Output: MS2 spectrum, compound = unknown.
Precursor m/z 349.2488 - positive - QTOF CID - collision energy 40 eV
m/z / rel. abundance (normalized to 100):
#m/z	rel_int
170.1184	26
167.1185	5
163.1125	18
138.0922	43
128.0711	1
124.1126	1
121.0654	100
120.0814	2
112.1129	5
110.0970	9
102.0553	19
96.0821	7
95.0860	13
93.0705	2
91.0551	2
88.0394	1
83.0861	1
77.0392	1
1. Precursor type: [M+H]+
2. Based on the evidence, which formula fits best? C20H32N2O3
3. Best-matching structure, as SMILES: CCCOc1ccc(CNC(=O)N2CCCC(C)(OC)CC2)c(C)c1
